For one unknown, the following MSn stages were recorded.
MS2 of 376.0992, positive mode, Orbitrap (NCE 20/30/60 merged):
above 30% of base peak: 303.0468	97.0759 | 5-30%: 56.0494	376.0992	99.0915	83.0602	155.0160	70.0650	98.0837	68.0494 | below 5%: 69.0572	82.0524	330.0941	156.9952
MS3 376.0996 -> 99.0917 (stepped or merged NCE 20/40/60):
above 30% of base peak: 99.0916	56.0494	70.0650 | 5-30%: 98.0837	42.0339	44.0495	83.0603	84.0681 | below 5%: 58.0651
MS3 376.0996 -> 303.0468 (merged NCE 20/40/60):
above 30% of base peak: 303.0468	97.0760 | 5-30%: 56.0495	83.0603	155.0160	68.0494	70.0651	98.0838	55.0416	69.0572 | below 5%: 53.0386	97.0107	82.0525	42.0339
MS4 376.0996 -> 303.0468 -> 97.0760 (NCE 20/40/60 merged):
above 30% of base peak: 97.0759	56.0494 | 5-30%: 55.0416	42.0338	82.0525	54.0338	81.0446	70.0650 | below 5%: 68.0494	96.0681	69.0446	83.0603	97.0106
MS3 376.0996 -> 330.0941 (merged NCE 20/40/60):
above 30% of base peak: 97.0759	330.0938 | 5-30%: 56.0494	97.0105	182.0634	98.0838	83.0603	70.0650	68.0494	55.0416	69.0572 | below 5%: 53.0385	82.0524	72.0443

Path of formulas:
C14H22N3O5S2+ -(C9H11NO5S2)-> C5H11N2+
C14H22N3O5S2+ -(C3H7NO)-> C11H15N2O4S2+ -(C6H6O4S2)-> C5H9N2+
C14H22N3O5S2+ -(CH2O2)-> C13H20N3O3S2+
{"adduct": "[M+H]+", "formula": "C14H21N3O5S2", "smiles": "CCNC(=O)CN1CCN(S(=O)(=O)c2cc(C(=O)O)sc2C)CC1"}
